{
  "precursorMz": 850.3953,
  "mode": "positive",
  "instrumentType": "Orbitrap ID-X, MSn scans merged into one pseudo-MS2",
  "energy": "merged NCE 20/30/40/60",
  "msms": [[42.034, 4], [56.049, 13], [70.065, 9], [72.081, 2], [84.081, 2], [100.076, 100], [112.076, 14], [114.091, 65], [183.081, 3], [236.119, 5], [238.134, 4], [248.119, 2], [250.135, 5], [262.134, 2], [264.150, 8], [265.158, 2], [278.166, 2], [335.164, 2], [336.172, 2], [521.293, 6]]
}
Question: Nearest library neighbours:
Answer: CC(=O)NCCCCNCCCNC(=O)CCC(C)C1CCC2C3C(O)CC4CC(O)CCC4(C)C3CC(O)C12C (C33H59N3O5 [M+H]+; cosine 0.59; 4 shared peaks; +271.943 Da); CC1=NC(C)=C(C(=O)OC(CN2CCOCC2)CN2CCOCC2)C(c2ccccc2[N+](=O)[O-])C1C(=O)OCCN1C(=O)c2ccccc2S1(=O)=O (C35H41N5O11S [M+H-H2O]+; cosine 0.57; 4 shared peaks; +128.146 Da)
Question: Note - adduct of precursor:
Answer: [M+H]+
Question: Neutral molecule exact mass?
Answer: 849.3884
Question: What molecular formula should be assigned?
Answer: C46H55N7O7S
Question: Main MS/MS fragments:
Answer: 183.081 C13H11O+; 114.091 C6H12NO+; 112.076 C6H10NO+; 100.076 C5H10NO+; 70.065 C4H8N+; 56.049 C3H6N+; 42.034 C2H4N+
Question: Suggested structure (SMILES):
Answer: O=S(=O)(N(C)C)N1CCN(c2ccc(OCc3c(-c4cccc5c(CCCOc6cccc7ccccc67)c(C(=O)O)n(CCN6CCOCC6)c45)c(C)nn3C)cc2)CC1
